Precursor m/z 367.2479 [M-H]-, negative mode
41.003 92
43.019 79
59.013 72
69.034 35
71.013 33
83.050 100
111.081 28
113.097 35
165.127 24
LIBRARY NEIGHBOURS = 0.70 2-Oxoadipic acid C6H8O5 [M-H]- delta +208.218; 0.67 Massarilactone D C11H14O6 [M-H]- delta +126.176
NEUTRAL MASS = 368.2563
FORMULA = C21H36O5
PRECURSOR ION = C21H35O5-
FRAGMENTS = 113.097 C7H13O-; 83.050 C5H7O-; 59.013 C2H3O2-; 43.019 C2H3O-; 41.003 C2HO-
GROUPS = carboxylic acid; alcohol
SMILES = CCCCCC(C)(O)C=CC1C(O)CC(O)C1CC=CCCCC(=O)O
NAME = Carboprost
INSTRUMENT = Orbitrap ID-X
COLLISION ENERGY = 60% (normalized)
